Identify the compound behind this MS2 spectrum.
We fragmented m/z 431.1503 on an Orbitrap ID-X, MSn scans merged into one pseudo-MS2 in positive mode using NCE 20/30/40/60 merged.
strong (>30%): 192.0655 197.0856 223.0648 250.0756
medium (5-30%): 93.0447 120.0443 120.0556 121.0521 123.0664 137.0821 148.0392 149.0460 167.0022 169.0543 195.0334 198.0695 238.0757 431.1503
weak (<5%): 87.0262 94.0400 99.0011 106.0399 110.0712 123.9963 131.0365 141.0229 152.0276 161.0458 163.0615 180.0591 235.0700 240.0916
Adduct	[M+H]+
Formula	C19H22N6O4S
Groups	amide, methoxy, thioether, benzene ring, pyrimidine
Smiles	COc1ccc(NC(=O)Cn2nc3nc(N4CCSCC4)ccn3c2=O)cc1OC
Name	N-(3,4-DIMETHOXYPHENYL)-2-[3-OXO-7-(THIOMORPHOLIN-4-YL)-2H,3H-[1,2,4]TRIAZOLO[4,3-A]PYRIMIDIN-2-YL]ACETAMIDE
